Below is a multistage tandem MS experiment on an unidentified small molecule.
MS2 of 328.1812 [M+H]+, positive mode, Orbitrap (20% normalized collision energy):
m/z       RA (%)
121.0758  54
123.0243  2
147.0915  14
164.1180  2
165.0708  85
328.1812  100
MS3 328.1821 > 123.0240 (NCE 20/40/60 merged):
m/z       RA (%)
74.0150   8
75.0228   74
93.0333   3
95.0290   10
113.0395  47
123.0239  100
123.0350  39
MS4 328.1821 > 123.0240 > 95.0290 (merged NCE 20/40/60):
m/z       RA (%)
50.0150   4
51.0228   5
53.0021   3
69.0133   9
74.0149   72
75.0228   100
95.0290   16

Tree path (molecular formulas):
C19H23FN3O+ -(C12H19N3)-> C7H4FO+ -(CO)-> C6H4F+
Write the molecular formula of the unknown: C19H22FN3O
Give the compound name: Azaperone
Structure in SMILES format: O=C(CCCN1CCN(c2ccccn2)CC1)c1ccc(F)cc1
